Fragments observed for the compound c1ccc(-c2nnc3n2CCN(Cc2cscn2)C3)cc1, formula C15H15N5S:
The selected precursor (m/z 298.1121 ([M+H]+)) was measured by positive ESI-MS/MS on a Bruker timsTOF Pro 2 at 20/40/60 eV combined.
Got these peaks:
idx,Peak m/z,INTENSITY
1,70.995,10
2,77.039,2
3,98.006,34
4,104.050,23
5,117.058,3
6,131.061,2
7,141.049,3
8,145.066,3
9,146.071,2
10,158.072,6
11,172.086,13
12,185.082,6
13,199.098,15
14,200.106,34
15,255.070,3
16,298.113,100
Collision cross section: 166.9
